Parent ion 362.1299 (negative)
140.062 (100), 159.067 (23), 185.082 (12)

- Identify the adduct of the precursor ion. [M+Cl]-
- How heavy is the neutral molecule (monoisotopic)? 327.1608
- Which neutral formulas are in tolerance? C16H18FN7 (-0.8 ppm), C18H21F4N (-1.6 ppm), C15H22FN3O4 (+3.3 ppm), C11H21N9OS (+4.7 ppm); 18 CHNOPSFCl formulas within 5 ppm
- what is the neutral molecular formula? C16H18FN7
- Which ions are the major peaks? 185.082 C10H9N4-
- Unsaturation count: 11
- Which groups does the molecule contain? piperazine, pyrimidine, aryl fluoride
- Structure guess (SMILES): CCc1ncnc(N2CCN(c3ncnc4cc[nH]c34)CC2)c1F
- Instrument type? Orbitrap ID-X
- Which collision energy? NCE 60
